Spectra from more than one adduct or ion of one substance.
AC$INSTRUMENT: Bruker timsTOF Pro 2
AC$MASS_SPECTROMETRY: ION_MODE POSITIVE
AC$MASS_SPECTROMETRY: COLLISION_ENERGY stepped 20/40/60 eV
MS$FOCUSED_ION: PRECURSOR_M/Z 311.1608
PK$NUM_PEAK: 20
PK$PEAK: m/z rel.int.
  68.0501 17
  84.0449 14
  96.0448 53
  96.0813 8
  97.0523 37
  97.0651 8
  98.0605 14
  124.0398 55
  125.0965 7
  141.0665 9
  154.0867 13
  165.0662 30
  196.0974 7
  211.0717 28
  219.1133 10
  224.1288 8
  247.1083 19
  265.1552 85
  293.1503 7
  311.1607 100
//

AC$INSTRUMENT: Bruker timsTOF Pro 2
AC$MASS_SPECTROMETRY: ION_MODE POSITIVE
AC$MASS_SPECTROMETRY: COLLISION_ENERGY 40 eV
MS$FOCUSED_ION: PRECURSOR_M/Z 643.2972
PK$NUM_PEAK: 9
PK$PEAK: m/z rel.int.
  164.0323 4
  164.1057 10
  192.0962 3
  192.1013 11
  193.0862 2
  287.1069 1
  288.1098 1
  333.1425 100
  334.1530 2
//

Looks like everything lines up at 310.1535 from 311.1608 as [M+H]+, 310.1540 from 643.2972 as [2M+Na]+ neutral.
Question: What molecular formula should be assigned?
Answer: C15H22N2O5
Question: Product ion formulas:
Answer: from the [2M+Na]+ precursor, 333.1425 C15H22N2NaO5+; 192.1013 C11H14NO2+; 164.1057 C8H15NNaO+; 164.0323 C6H7NNaO3+
Question: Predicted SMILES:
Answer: CCOC1CC(NC(=O)c2oc(C)nc2C)(C(=O)O)C1(C)C
Question: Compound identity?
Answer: 1-(2,4-dimethyl-1,3-oxazole-5-amido)-3-ethoxy-2,2-dimethylcyclobutane-1-carboxylic acid
